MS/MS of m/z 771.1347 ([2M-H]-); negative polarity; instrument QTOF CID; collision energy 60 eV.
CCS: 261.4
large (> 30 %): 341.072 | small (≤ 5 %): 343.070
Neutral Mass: 386.0703
Formula: C16H19ClN2O5S
